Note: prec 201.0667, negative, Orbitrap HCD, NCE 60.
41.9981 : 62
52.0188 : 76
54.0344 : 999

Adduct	[M-H]-
Neutral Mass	202.0742
Formula	C11H10N2O2
Smiles	Cn1nc(-c2ccccc2)cc1C(=O)O
Name	1-methyl-3-phenyl-1H-pyrazole-5-carboxylic acid
